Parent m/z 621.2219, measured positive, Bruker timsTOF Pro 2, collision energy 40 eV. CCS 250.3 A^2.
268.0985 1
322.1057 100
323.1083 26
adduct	[2M+Na]+
formula	C17H17NO4
fragments	322.1057 C17H17NNaO4+
smiles	CCc1ccc(C(=O)N2CCc3cc(C(=O)OC)ccc32)o1
